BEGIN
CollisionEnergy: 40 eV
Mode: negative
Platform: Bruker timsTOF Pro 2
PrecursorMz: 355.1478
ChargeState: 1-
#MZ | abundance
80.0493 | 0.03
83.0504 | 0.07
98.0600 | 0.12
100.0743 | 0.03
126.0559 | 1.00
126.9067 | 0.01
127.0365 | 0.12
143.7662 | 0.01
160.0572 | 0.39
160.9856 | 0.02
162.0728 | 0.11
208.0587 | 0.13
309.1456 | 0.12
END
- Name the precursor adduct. [M+HCOO]-
- Give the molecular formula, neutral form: C16H20F2N2O2
- Predicted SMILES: O=C(NC1CCCc2c(F)cc(F)cc21)NC1CCCC1O
